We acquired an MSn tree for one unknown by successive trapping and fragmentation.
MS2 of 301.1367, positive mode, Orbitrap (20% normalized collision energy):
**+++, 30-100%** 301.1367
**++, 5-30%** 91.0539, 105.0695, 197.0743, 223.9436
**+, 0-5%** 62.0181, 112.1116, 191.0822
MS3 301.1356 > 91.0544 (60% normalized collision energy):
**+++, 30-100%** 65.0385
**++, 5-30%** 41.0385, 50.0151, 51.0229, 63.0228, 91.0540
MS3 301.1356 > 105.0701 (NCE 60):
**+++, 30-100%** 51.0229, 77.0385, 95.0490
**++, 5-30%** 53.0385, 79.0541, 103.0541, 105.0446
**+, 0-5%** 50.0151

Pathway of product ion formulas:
C17H21N2OS+ -(C10H14N2OS)-> C7H7+
C17H21N2OS+ -(C9H12N2OS)-> C8H9+
adduct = [M+H]+
formula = C17H20N2OS
smiles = CCSc1nc(=O)n(CCc2ccccc2)c2c1CCC2
